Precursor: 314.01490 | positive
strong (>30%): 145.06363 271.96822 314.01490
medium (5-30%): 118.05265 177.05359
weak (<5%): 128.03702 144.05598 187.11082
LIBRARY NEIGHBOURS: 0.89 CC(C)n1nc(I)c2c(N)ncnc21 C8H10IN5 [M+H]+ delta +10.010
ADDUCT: [M+H]+
FORMULA: C11H12IN3
NEUTRAL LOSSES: C3H6 (propene) to 271.96822
RDBE: 7
GROUPS: benzene ring; pyrimidine
SMILES: CC(C)Nc1ncnc2ccc(I)cc12
INSTRUMENT: Orbitrap ID-X
COLLISION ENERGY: stepped or merged NCE 20/45/60
